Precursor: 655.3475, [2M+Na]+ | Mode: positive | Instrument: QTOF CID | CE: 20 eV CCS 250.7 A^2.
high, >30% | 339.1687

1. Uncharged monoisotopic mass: 316.1787
2. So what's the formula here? C18H24N2O3
3. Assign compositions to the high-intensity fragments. 339.1687 C18H24N2NaO3+
4. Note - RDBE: 8
